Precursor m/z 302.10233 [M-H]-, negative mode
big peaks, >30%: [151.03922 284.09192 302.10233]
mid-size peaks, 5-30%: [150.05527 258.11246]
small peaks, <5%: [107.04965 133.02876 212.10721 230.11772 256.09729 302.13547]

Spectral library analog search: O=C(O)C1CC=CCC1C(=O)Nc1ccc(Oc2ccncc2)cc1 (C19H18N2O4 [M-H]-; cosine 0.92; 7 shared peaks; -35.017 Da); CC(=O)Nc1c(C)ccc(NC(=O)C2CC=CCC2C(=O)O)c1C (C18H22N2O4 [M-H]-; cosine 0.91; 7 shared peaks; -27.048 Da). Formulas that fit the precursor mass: C9H20ClF2N5S (0.0 ppm), C10H18N5O4P (-0.1 ppm), C9H14FN7O4 (+1.6 ppm), C16H17NO5 (-3.5 ppm); 17 CHNOPSFCl formulas within 5 ppm. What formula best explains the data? C16H17NO5. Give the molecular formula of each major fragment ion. 284.09192 C16H14NO4-; 258.11246 C15H16NO3-; 151.03922 C8H7O3-; 150.05527 C8H8NO2-. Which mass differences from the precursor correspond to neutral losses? H2O (water) to 284.09192, CO2 (carbon dioxide) to 258.11246. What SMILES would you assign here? Cc1cc2c(cc1NC(=O)C1CC=CCC1C(=O)O)OCO2. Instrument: Orbitrap ID-X. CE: 20% (normalized).
